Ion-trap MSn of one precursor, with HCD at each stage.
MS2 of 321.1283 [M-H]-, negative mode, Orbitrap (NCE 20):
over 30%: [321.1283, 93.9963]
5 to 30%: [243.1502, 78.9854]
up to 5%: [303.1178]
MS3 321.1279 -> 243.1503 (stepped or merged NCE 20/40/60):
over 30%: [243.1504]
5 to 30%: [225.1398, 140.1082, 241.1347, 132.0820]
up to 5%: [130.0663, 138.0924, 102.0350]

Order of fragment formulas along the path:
C16H21N2O3S- -(CH2O2S)-> C15H19N2O-
formula: C16H22N2O3S
smiles: C1CC1(NC(=O)C1CCN(S(C)(=O)=O)CC1)c1ccccc1
